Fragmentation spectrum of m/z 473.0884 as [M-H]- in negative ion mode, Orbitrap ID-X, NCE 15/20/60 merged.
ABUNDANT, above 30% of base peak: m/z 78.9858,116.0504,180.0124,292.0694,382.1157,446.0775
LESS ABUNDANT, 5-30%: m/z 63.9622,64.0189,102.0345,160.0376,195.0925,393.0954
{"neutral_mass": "474.0973", "candidate_formulas": "C23H18F3N2O4P (+0.1 ppm), C14H16ClF5N8O3 (+0.6 ppm), C12H21ClF2N10O2S2 (+2.1 ppm), C22H17F3N4O3S (-3.5 ppm), C23H21F2N2O3PS (-4.6 ppm); 233 CHNOPSFCl formulas within 5 ppm", "formula": "C22H17F3N4O3S", "precursor_ion": "C22H16F3N4O3S-", "fragments": "446.0775 C21H15F3N3O3S-, 393.0954 C21H12F3N4O-, 180.0124 C8H6NO2S-, 116.0504 C8H6N-, 102.0345 C7H4N-, 78.9858 CH3O2S-, 64.0189 C4H2N-, 63.9622 O2S-"}
